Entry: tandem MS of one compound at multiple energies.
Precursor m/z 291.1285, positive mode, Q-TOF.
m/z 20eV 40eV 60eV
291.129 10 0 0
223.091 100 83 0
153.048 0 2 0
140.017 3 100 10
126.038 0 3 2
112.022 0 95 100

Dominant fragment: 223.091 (C11H15N2OS+) at low energy, 112.022 (C5H6NS+) at high energy.
Q: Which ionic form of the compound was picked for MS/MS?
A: [M+H]+
Q: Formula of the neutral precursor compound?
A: C14H18N4OS
Q: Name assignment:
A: 2-ethyl-5-{2-[(1H-pyrazol-1-yl)methyl]pyrrolidine-1-carbonyl}-1,3-thiazole
Q: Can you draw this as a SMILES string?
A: CCc1ncc(C(=O)N2CCCC2Cn2cccn2)s1
